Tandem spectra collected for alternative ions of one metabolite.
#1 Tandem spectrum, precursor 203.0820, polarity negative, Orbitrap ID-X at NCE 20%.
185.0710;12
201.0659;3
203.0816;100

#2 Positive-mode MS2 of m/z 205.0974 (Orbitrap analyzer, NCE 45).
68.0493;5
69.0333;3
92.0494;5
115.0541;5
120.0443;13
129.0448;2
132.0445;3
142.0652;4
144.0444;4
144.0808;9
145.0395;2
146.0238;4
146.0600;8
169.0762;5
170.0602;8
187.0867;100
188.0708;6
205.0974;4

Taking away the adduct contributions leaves 204.0893 from 203.0820 as [M-H]-; 204.0901 from 205.0974 as [M+H]+.
Deduce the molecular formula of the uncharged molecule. C11H12N2O2. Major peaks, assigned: from the [M+H]+ precursor, 188.0708 C11H10NO2+; 187.0867 C11H11N2O+; 170.0602 C11H8NO+; 169.0762 C11H9N2+; 144.0444 C9H6NO+. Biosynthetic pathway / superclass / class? Alkaloids > Anthranilic acid alkaloids > Quinazoline alkaloids. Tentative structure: c1(CCCO)nc(O)c2ccccc2n1. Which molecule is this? Pegamine. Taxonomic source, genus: Peganum.
